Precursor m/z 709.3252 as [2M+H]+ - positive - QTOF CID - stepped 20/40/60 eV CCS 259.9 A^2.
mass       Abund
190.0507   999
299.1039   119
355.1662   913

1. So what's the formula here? C20H22N2O4
2. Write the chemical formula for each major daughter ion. 355.1662 C20H23N2O4+; 299.1039 C16H15N2O4+; 190.0507 C10H8NO3+
3. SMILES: c1ccc(N2CCOC2=O)cc1C(=O)Nc1cc(C(C)(C)C)ccc1O
